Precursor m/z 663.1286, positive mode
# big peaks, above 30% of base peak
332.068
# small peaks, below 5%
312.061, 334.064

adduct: [2M+H]+
formula: C13H12F3N3O2S
instrument: Bruker timsTOF Pro 2
collision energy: 20 eV
ccs: 225.1
